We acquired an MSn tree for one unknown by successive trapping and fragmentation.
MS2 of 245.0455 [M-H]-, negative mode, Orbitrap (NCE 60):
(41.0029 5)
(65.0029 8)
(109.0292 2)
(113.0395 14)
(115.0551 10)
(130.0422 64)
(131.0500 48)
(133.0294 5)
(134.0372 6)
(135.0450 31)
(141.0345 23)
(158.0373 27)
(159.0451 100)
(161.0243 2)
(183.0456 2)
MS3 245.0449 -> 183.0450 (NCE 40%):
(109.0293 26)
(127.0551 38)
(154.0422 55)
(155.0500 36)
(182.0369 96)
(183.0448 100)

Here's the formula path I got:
C13H9O5- -(CH2O3)-> C12H7O2-
{"formula": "C13H10O5", "class": "Benzenediols", "name": "hispidin", "smiles": "O=c1cc(O)cc(C=Cc2ccc(O)c(O)c2)o1", "reported_from": "Inonotus hispidus, Phellinus linteus, Phaeolus schweinitzii and 3 more"}
